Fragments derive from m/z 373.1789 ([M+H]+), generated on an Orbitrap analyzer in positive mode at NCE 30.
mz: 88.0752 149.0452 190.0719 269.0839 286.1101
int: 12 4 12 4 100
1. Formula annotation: C18H21FN6O2
2. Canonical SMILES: Cn1ncc2c(=O)[nH]c(NCC(c3ccc(F)cc3)N3CCOCC3)nc21
